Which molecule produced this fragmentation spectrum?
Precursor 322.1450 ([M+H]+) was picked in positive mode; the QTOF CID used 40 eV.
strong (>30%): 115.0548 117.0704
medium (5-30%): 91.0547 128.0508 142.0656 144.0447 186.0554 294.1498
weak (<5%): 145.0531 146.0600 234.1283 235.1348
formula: C20H19NO3
groups: ester, amide, methoxy, benzene ring
smiles: COC(=O)c1ccc2c(c1)CCN2C(=O)C1(c2ccccc2)CC1
name: methyl 1-(1-phenylcyclopropanecarbonyl)-2,3-dihydro-1H-indole-5-carboxylate
